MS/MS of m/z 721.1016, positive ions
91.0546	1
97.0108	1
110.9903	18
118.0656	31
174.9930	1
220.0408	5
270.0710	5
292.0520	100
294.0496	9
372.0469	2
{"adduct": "[2M+Na]+", "formula": "C15H15N3O3S2", "groups": "sulfone, aniline nitrogen, benzene ring, thiophene", "smiles": "CS(=O)(=O)Cc1ccccc1NCc1noc(-c2cccs2)n1", "instrument": "Bruker timsTOF Pro 2", "collision_energy": "60 eV", "ccs": "242.4"}
